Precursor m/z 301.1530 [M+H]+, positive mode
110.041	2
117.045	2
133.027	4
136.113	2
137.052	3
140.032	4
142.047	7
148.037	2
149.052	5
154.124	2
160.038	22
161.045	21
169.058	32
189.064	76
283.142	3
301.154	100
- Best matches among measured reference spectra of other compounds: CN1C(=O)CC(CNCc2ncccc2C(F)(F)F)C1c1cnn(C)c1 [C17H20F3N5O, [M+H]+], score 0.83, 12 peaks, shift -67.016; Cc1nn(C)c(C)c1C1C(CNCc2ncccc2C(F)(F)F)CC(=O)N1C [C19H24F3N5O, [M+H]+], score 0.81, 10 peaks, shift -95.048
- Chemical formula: C15H19F3N2O
- Structure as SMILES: OC1CCN(Cc2ncccc2C(F)(F)F)C12CCCC2
- MS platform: Bruker timsTOF Pro 2
- Which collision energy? stepped 20/40/60 eV
- Collision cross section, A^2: 162.2
